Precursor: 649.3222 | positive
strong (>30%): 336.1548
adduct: [2M+Na]+
formula: C15H19N7O
fragments: 336.1548 C15H19N7NaO+
instrument: Bruker timsTOF Pro 2
collision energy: 20/40/60 eV combined
ccs: 247.9
